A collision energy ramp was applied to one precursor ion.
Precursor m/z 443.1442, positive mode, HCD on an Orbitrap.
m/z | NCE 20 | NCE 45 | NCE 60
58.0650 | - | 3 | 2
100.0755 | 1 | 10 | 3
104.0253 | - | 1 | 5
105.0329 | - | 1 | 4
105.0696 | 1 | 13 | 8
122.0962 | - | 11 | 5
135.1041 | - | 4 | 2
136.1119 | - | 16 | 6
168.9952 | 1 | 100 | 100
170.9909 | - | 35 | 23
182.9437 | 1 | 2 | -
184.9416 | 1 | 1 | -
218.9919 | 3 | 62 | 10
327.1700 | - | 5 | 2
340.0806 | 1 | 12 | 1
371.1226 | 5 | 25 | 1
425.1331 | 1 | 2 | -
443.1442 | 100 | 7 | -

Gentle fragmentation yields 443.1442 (C20H25F2N2O5S+) as the main ion, while stronger fragmentation makes 168.9952 (C7H5O3S+) the main ion.
How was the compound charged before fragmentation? [M+H]+. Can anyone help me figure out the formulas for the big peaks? 371.1226 C20H20FN2O2S+; 218.9919 C8H5F2O3S+; 170.9909 C7H4FO2S+; 168.9952 C7H5O3S+; 136.1119 C9H14N+; 122.0962 C8H12N+; 105.0696 C8H9+. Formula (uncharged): C20H24F2N2O5S. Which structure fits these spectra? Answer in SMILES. CC1OC2(CC3CCC(C2)N3C(=O)c2ccccc2S(=O)(=O)C(F)F)CN(C)C1=O.
